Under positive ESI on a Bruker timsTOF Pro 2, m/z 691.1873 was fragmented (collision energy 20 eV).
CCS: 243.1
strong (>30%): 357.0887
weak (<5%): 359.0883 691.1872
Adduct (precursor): [2M+Na]+. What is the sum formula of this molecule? C16H18N2O4S.
